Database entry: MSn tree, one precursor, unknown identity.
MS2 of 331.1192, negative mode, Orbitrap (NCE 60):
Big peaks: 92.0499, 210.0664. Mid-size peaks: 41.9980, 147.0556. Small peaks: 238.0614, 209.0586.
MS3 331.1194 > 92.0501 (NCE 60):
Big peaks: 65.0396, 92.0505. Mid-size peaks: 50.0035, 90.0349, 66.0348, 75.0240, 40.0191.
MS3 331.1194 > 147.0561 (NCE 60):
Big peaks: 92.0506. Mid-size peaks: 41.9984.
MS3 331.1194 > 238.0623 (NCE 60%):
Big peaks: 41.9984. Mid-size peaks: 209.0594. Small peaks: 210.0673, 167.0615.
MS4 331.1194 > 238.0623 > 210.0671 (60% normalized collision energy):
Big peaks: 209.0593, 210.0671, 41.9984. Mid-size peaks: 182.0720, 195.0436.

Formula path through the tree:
C19H15N4O2- -(C13H9N3O2)-> C6H6N-
C19H15N4O2- -(C6H7N)-> C13H8N3O2- -(CO)-> C12H8N3O-
Which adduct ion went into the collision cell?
[M-H]-
What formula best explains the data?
C19H16N4O2
Name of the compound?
2-{8-METHYL-3-OXO-2H,3H,5H-PYRAZOLO[4,3-C]QUINOLIN-2-YL}-N-PHENYLACETAMIDE
Top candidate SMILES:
c1nc2ccc(C)cc2c2[nH]n(CC(=O)Nc3ccccc3)c(=O)c12
